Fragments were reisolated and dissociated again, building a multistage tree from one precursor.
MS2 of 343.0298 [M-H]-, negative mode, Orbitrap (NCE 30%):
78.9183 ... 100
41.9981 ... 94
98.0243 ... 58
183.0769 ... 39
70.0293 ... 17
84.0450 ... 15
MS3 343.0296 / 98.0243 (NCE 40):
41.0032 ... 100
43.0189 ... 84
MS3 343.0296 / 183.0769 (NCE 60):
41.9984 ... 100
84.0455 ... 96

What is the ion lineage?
C13H16BrN2O4-, minus C9H12BrNO2 gives C4H4NO2-
C13H16BrN2O4-, minus C5H5BrO gives C8H11N2O3-
FORMULA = C13H17BrN2O4
SMILES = Cc1cc(C(=O)NCC(O)CN2CCCC2=O)oc1Br
